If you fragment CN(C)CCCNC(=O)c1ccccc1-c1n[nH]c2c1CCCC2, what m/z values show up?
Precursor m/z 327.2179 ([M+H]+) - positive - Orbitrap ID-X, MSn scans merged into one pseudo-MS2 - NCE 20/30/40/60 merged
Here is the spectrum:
225.1023 ... 100
207.0918 ... 30
327.2180 ... 28
282.1601 ... 25
103.1229 ... 15
86.0963 ... 15
58.0651 ... 15
192.0683 ... 9
183.0554 ... 8
224.1184 ... 7
182.0714 ... 5
155.0603 ... 4
